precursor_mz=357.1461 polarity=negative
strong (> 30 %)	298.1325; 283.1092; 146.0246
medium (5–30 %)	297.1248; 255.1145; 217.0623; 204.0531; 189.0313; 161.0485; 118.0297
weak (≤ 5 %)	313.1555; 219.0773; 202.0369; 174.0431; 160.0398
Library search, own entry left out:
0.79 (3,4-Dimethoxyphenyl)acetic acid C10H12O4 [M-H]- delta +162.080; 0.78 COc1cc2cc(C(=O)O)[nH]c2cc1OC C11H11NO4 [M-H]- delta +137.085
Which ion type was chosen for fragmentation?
[M-H]-
Formulas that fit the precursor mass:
C19H22N2O5 (+1.4 ppm), C12H27N2O8P (+8.0 ppm), C15H18N8O3 (+8.9 ppm), C16H32Cl2O2S (+9.4 ppm); 76 CHNOPSFCl formulas within 10 ppm
Best-fit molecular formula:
C19H22N2O5
What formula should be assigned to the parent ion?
C19H21N2O5-
Lost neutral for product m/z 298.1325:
C2H3O2
SMILES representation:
COc1cc2cc(C(=O)N3CCC4(C(=O)O)CCCC34)[nH]c2cc1OC
MS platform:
Bruker timsTOF Pro 2
Collision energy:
40 eV
CCS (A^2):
191.1
